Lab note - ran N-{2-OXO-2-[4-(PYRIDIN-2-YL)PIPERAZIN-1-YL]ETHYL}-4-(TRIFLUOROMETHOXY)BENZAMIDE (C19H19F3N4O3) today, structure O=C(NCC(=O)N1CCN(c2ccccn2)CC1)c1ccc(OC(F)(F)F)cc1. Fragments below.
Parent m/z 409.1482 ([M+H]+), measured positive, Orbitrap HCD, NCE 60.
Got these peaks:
70.0648	3% = C4H8N+
95.0600	3% = C5H7N2+
119.0599	2% = C7H7N2+
121.0756	89% = C7H9N2+
147.0913	4% = C9H11N2+
164.1179	13% = C9H14N3+
189.0155	100% = C8H4F3O2+
